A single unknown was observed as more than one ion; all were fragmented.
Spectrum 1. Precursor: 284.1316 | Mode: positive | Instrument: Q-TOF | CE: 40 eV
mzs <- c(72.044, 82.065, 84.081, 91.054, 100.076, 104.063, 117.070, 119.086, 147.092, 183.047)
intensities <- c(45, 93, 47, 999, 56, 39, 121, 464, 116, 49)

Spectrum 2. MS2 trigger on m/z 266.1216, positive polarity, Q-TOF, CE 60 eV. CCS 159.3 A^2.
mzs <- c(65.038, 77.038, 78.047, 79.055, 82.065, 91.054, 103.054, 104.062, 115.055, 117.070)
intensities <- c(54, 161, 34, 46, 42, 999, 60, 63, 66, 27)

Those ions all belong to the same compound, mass 283.1243 from 284.1316 as [M+H]+, 283.1249 from 266.1216 as [M+H-H2O]+.
{"formula": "C14H21NO3S", "fragments": "from the [M+H]+ precursor, 119.086 C9H11+; 117.070 C9H9+; 100.076 C5H10NO+; 91.054 C7H7+; 82.065 C5H8N+", "smiles": "CCCc1ccc(S(=O)(=O)N2CCC(O)CC2)cc1"}
